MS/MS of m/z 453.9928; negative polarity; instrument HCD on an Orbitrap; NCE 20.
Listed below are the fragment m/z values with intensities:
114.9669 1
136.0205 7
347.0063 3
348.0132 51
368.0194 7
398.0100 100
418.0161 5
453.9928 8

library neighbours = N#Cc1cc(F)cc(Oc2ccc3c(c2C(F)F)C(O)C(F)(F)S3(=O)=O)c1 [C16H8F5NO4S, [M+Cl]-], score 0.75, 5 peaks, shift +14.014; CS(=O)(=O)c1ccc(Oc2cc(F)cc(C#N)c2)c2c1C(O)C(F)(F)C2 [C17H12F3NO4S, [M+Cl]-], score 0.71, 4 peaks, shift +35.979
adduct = [M+Cl]-
formula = C17H10F5NO4S
fragments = 418.0161 C17H9F5NO4S-, 398.0100 C17H8F4NO4S-, 368.0194 C16H9F3NO4S-, 136.0205 C7H3FNO-
class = Organooxygen compounds / Ethers
smiles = N#Cc1cc(F)cc(Oc2ccc(S(=O)(=O)C(F)F)c3c2CC(F)(F)C3O)c1
name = (Rac)-PT2399
